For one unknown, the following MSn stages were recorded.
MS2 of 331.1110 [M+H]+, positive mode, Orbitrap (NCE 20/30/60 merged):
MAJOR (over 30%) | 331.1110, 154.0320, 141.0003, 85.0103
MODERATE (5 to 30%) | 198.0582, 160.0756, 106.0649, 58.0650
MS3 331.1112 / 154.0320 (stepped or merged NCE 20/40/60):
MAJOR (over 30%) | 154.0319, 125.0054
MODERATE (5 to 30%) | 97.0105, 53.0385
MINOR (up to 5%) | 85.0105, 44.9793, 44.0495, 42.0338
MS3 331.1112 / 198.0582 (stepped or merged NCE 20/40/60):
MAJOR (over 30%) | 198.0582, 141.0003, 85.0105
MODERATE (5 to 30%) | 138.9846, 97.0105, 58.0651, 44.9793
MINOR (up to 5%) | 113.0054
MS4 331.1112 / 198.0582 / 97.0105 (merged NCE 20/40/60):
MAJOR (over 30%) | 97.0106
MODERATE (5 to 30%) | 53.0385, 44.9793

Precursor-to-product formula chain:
C17H19N2O3S+, minus C10H11NO2 gives C7H8NOS+
C17H19N2O3S+, minus C8H7NO gives C9H12NO2S+, minus C4H7NO2 gives C5H5S+
- Determine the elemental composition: C17H18N2O3S
- Give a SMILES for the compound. O=C1C(N(C)Cc2ccsc2C(=O)O)CCN1c1ccccc1
